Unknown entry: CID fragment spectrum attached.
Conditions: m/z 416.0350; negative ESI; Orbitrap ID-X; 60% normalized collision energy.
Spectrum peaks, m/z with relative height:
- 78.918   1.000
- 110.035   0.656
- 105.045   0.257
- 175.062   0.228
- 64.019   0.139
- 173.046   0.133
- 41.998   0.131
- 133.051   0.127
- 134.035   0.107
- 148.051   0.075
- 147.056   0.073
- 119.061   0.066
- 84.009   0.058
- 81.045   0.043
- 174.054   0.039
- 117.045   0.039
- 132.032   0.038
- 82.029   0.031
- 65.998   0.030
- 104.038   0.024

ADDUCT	[M-H]-
NEUTRAL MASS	417.0437
PRECURSOR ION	C17H15BrN5O3-
FORMULA	C17H16BrN5O3
SMILES	Cc1c(C(=O)NCC(O)c2cccc(Br)c2)cnn1-c1ccc(=O)[nH]n1
